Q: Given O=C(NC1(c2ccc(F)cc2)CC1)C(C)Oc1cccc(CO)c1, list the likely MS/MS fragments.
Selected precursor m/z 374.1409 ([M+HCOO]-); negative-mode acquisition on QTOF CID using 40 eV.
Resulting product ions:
mz <- c(105.036, 107.051, 123.045, 171.065, 224.086, 227.112, 238.105, 256.115)
intensity <- c(0.06, 0.03, 1.00, 0.03, 0.07, 0.02, 0.04, 0.57)
ion <- c(NA, NA, "C7H7O2-", NA, "C15H11FN-", NA, "C16H13FN-", "C16H15FNO-")
